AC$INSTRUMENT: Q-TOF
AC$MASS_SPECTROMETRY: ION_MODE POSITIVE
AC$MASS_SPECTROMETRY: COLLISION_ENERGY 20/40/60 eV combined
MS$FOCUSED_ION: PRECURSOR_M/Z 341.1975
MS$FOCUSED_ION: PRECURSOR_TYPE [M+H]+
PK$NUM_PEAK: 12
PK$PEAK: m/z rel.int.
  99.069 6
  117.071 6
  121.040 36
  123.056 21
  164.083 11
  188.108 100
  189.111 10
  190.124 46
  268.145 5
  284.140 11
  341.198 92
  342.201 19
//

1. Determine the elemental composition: C19H24N4O2
2. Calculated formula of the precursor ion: C19H25N4O2+
3. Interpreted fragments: 284.140 C16H18N3O2+, 268.145 C16H18N3O+, 190.124 C12H16NO+, 188.108 C12H14NO+, 164.083 C8H10N3O+, 123.056 C6H7N2O+, 121.040 C6H5N2O+, 117.071 C9H9+
4. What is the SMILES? Cc1nnccc1C(=O)N(C)CC1OCCN(C)C1c1ccccc1
